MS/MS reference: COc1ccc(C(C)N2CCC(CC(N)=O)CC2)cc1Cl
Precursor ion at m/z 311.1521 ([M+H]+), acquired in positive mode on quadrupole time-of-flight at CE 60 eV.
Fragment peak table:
77.0397 / 0.196;
79.0549 / 0.044;
82.0663 / 0.066;
89.0397 / 0.039;
90.0477 / 0.064;
91.0548 / 0.376;
101.0395 / 0.062;
102.0470 / 0.070;
103.0547 / 0.457;
104.0634 / 0.088;
105.0702 / 0.070;
118.0417 / 0.147;
119.0501 / 0.562;
126.0238 / 0.031;
133.0659 / 0.167;
134.0733 / 1.000;
137.0162 / 0.050;
139.0317 / 0.023;
154.0187 / 0.334;
169.0419 / 0.227
CCS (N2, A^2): 173.7
